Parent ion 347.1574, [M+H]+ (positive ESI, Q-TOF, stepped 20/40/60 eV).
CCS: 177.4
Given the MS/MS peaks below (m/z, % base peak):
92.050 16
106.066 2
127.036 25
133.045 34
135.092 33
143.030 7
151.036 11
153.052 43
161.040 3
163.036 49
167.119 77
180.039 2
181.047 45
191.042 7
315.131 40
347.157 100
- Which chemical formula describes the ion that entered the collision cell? C19H21F2N2O2+
- Base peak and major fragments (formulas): 315.131 C18H17F2N2O+; 181.047 C10H7F2O+; 163.036 C10H5F2+; 153.052 C9H7F2+; 151.036 C9H5F2+; 143.030 C10H4F+; 127.036 C7H5F2+; 92.050 C6H6N+
- m/z 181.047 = C10H7F2O+
- What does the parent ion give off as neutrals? CH4O (methanol) to 315.131
- Neutral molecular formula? C19H20F2N2O2
- Structural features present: amide, methoxy, benzene ring, pyridine, aryl fluoride
- Please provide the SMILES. O=C(C1CC1c1ccc(F)cc1F)N(CCOC)Cc1ccccn1
